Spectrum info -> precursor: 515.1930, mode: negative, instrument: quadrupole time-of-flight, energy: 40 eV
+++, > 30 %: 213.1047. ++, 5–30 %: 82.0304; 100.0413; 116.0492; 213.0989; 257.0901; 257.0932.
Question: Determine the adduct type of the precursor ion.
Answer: [2M-H]-
Question: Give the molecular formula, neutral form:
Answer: C14H14N2O3
Question: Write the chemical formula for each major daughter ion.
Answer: 213.1047 C13H13N2O-, 116.0492 C8H6N-, 82.0304 C4H4NO-
Question: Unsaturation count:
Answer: 9
Question: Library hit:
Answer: 1-[2-(1H-indol-1-yl)acetyl]azetidine-3-carboxylic acid
Question: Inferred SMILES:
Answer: O=C(O)C1CN(C(=O)Cn2ccc3ccccc32)C1
